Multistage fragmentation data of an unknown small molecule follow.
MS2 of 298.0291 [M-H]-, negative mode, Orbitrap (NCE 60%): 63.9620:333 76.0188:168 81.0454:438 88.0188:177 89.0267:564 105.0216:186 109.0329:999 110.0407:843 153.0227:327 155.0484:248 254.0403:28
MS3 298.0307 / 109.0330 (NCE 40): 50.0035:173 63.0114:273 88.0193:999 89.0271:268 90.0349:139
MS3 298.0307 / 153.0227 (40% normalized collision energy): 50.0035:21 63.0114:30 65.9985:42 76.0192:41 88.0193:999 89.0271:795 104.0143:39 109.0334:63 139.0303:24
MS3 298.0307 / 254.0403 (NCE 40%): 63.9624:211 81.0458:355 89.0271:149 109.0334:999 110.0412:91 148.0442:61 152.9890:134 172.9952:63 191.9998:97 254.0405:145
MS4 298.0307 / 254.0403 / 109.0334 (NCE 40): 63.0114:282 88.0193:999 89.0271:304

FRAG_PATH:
C11H9FN3O4S-, minus CO2 gives C10H9FN3O2S-
{"formula": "C11H10FN3O4S", "smiles": "Cn1cc(S(=O)(=O)Nc2ccc(C(=O)O)cc2F)cn1"}
